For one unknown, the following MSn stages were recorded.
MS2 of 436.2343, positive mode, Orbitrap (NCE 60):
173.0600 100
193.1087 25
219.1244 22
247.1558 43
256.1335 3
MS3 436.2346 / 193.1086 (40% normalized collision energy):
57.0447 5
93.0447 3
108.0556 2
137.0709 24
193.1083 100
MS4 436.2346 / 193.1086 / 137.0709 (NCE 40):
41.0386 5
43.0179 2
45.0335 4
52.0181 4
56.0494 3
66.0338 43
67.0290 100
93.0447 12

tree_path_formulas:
C24H30N5O3+, minus C15H17NO2 gives C9H13N4O+, minus C2H4N2 gives C7H9N2O+
The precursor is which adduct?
[M+H]+
Molecular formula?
C24H29N5O3
Putative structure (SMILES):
CCc1ccc2occ(C(=O)NC3CCCN(c4cc(N5CCOCC5)ncn4)C3)c2c1
